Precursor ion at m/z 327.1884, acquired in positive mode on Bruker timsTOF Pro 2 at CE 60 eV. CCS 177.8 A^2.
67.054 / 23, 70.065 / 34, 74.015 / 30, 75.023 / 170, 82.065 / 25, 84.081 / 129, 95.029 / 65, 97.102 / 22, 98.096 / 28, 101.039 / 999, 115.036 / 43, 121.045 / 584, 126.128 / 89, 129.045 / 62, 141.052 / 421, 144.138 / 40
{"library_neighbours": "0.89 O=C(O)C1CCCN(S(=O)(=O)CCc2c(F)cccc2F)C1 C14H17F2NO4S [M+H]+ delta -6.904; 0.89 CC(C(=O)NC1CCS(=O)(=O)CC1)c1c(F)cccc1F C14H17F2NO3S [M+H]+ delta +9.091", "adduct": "[M+H]+", "neutral_mass": "326.1806", "formula": "C17H24F2N2O2", "precursor_ion": "C17H25F2N2O2+", "smiles": "CCC1(CO)CCN(C(=O)NC(C)c2ccc(F)cc2F)CC1", "name": "N-[(1R)-1-(2,4-difluorophenyl)ethyl]-4-ethyl-4-(hydroxymethyl)piperidine-1-carboxamide"}
